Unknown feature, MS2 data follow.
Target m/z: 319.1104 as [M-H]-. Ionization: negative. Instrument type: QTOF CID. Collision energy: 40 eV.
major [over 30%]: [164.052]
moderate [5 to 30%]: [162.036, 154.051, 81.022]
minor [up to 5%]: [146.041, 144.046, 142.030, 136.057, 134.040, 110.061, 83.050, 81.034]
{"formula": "C16H17FN2O4", "groups": "carboxylic acid, amide, lactam, benzene ring, aryl fluoride", "name": "1-[3-(6-fluoro-2-oxo-1,2,3,4-tetrahydroquinolin-1-yl)propanamido]cyclopropane-1-carboxylic acid", "smiles": "N(C(=O)CCN1C(=O)CCc2cc(F)ccc21)C1(C(=O)O)CC1"}
